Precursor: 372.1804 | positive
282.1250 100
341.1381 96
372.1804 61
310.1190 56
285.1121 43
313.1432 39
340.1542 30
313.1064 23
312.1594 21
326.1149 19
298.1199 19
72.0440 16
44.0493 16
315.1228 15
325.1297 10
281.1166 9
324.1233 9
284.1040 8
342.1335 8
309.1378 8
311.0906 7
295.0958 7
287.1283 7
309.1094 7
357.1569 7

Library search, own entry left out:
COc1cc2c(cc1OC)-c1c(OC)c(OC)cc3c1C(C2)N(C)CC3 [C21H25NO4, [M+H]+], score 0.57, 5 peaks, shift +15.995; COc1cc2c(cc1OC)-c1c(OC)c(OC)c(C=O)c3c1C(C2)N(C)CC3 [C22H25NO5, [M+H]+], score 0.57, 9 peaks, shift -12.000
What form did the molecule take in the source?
[M+H]+
Predicted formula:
C21H25NO5
Interpreted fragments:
341.1381 C20H21O5+, 310.1190 C19H18O4+, 282.1250 C18H18O3+
Neutral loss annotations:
CH5N (methylamine) to 341.1381
Based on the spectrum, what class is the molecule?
Hydrocarbon derivatives > Tropones
Biosynthetic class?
Alkaloids; Tyrosine alkaloids
Deduced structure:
CNC1CCc2cc(OC)c(OC)c(OC)c2-c2ccc(OC)c(=O)cc21
Which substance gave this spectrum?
Demecolcine
Known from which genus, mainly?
Colchicum
Which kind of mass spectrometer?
Orbitrap ID-X
Which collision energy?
NCE 30
